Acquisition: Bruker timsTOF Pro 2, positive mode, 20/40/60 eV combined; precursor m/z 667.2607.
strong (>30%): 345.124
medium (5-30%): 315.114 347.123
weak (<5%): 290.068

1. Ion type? [2M+Na]+
2. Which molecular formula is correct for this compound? C16H22N2O3S
3. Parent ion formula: C32H44N4NaO6S2+
4. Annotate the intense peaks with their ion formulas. 345.124 C16H22N2NaO3S+, 315.114 C15H20N2NaO2S+
5. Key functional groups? amide; thiophene
6. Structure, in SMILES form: O=C(CCCNC(=O)C1CC1)NCC1OCCc2sccc21
